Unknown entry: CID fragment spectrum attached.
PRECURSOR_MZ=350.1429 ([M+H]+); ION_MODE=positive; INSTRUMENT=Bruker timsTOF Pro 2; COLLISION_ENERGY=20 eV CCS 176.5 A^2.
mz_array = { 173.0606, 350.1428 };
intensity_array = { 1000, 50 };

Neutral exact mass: 349.1348
What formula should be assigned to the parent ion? C18H24NO4S+
Formula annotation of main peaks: 173.0606 C11H9O2+
Predicted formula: C18H23NO4S
Rings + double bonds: 8
Name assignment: 2-ethyl-N-(2-methanesulfonylcyclopentyl)-N-methyl-1-benzofuran-3-carboxamide
SMILES: CCc1oc2ccccc2c1C(=O)N(C)C1CCCC1S(C)(=O)=O
